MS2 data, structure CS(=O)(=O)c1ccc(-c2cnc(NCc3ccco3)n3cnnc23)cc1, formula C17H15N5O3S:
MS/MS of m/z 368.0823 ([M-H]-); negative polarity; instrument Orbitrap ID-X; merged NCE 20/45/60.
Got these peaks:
peaks <- data.frame(x = c(118.0295, 142.0533, 158.0482, 169.0404, 194.0593, 209.0703, 221.0386, 240.0522, 246.0337, 259.0289, 260.0366, 273.0445, 288.0553, 289.0962, 292.0832, 368.0808),
  height = c(3, 15, 19, 4, 3, 4, 41, 2, 3, 3, 8, 3, 6, 12, 2, 100),
  assignment = c(NA, NA, NA, NA, NA, NA, NA, NA, NA, "C11H7N4O2S-", NA, "C12H9N4O2S-", "C12H10N5O2S-", "C16H11N5O-", NA, "C17H14N5O3S-"))
